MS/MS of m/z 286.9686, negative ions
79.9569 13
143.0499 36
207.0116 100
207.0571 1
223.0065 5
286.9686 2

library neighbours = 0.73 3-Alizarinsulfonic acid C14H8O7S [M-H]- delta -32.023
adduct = [M-H]-
formula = C10H8O6S2
fragments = 207.0116 C10H7O3S-, 79.9569 O3S-
neutral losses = O3S (sulfur trioxide) to 207.0116
diagnostic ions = 79.9569 = SO3 radical anion
class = Naphthalenes / Naphthalene sulfonic acids and derivatives
name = 1,5-NAPHTHALENEDISULFONIC ACID
smiles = c1cc(S(=O)(=O)O)c2cccc(S(=O)(=O)O)c2c1
instrument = Orbitrap ID-X
collision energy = NCE 45
